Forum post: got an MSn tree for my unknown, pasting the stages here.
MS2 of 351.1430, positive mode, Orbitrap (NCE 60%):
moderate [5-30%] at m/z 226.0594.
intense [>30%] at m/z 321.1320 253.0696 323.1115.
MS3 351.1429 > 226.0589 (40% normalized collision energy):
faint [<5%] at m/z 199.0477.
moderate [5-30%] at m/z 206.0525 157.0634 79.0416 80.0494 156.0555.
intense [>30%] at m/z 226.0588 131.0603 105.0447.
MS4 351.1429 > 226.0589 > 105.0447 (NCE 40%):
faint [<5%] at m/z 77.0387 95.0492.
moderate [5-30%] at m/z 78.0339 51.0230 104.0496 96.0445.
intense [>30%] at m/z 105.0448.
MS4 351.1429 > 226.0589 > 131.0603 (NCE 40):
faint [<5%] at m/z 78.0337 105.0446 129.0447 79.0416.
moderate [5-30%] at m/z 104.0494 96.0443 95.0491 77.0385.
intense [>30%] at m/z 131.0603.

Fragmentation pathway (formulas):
C17H18F3N4O+ -(C7H11NO)-> C10H7F3N3+
State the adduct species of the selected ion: [M+H]+. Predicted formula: C17H17F3N4O. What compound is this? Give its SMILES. FC(F)(F)c1cc(N2CCC3(CCO3)CC2)nc(-c2ccncc2)n1.
